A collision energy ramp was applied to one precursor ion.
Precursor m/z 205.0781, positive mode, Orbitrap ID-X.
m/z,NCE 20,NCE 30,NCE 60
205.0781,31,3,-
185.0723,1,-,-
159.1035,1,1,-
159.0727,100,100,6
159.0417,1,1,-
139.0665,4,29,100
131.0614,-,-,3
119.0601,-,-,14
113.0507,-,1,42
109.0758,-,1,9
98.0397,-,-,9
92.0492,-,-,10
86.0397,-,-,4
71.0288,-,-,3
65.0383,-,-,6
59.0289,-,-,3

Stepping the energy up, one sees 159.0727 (C7H9F2N2+) lose its lead to 139.0665 (C7H8FN2+).
1. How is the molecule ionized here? [M+H]+
2. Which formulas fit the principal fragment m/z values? 159.0727 C7H9F2N2+; 139.0665 C7H8FN2+; 119.0601 C7H7N2+; 113.0507 C5H6FN2+
3. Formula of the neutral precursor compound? C8H10F2N2O2
4. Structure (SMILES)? CC(C(=O)O)n1nc(C(F)F)cc1C
